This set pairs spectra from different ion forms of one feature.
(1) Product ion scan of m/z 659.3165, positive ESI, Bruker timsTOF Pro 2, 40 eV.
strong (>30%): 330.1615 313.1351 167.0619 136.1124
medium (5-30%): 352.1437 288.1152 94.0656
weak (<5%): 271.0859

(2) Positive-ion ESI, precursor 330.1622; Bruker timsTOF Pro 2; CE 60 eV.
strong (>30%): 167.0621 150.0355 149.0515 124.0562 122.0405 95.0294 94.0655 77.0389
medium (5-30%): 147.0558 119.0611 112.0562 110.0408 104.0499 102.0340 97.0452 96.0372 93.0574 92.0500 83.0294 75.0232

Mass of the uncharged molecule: 329.1546 from 659.3165 as [2M+H]+, 329.1549 from 330.1622 as [M+H]+.
Chemical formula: C18H20FN3O2. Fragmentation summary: from the [2M+H]+ precursor, 330.1615 C18H21FN3O2+, 313.1351 C18H18FN2O2+, 167.0619 C8H8FN2O+, 136.1124 C9H14N+, 94.0656 C6H8N+. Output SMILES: CC(C)N(C(=O)CNc1ccc(F)c(C(N)=O)c1)c1ccccc1.
